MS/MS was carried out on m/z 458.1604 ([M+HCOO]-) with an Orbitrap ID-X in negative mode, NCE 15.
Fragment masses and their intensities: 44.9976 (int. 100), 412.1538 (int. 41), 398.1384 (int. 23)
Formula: C18H27N3O6S
Rdbe: 7
Groups: amide; methoxy; tertiary amine; sulfonamide; benzene ring; morpholine
Smiles: COc1ccc(S(=O)(=O)N2CCOCC2)cc1C(=O)NCCN1CCOCC1
